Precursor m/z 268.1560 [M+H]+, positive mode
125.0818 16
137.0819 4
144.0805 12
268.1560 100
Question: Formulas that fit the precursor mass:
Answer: C15H17N5 (+1.2 ppm), C12H26FNS2 (-1.3 ppm), C11H22FNO5 (+2.0 ppm), C7H21N7O2S (+3.7 ppm); 5 CHNOPSFCl formulas within 5 ppm
Question: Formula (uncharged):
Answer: C15H17N5
Question: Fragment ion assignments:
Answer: 144.0805 C10H10N+; 137.0819 C6H9N4+; 125.0818 C5H9N4+
Question: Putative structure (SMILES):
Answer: Cc1cc(N)nc(NCCc2c[nH]c3ccccc23)n1
Question: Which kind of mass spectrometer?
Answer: Orbitrap ID-X
Question: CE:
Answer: 20% (normalized)
